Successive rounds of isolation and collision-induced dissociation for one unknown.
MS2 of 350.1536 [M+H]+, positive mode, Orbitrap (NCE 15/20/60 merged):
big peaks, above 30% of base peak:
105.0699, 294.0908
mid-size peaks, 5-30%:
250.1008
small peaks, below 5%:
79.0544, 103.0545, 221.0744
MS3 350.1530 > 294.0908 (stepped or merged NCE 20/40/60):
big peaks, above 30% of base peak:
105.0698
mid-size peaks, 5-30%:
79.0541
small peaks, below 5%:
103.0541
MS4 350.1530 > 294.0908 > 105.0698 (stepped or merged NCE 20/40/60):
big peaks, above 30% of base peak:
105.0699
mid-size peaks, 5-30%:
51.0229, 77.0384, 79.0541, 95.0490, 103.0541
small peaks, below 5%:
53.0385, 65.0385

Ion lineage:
C17H24N3O3S+ -(C4H8)-> C13H16N3O3S+ -(C5H7N3O3S)-> C8H9+
Best-fit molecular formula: C17H23N3O3S
Identify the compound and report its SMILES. Cc1ccccc1CSc1nnc(CCNC(=O)OC(C)(C)C)o1
